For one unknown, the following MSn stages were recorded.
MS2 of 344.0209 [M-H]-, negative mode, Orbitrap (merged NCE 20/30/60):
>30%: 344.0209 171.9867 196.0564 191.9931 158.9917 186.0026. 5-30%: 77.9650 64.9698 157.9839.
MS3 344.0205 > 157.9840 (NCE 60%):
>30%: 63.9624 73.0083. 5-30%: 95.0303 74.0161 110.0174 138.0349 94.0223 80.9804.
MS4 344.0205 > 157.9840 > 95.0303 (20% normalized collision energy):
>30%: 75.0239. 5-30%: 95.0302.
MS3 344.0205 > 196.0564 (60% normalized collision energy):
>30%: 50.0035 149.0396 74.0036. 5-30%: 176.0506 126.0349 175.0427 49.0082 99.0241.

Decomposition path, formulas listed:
C14H9F3NO4S- -(C8H6F2NO2)-> C6H3FO2S-
Which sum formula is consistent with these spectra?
C14H10F3NO4S
Propose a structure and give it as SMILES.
c1cc(F)c(CNS(=O)(=O)c2ccc(F)cc2F)cc1C(=O)O
